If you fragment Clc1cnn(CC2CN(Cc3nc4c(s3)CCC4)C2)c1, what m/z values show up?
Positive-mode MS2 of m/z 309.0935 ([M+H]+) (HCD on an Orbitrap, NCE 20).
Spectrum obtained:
s (30-100%): m/z 309.0937 [C14H18ClN4S+]
m (5-30%): m/z 138.0372 [C7H8NS+]	184.0637 [C8H11ClN3+]
w (0-5%): m/z 167.0638 [C8H11N2S+]
